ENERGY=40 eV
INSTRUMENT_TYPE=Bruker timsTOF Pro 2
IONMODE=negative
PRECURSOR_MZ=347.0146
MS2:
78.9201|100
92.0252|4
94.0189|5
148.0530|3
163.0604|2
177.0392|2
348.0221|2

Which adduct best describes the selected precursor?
[M-H]-
State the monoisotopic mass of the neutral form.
348.0222
Q: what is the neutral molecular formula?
C14H13BrN4O2
What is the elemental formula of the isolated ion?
C14H12BrN4O2-
Chemical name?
3-(2-bromophenyl)-4-(1H-pyrazole-4-carbonyl)piperazin-2-one
Structure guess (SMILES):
O=C1NCCN(C(=O)c2cn[nH]c2)C1c1ccccc1Br
